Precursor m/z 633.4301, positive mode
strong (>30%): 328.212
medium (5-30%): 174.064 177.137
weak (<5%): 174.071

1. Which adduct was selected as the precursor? [2M+Na]+
2. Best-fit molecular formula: C16H27N5O
3. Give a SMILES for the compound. Cc1cnn(CCNC(=O)N2CCN(C3CC3)CC(C)C2)c1
4. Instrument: Bruker timsTOF Pro 2
5. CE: 20/40/60 eV combined
6. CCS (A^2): 255.3
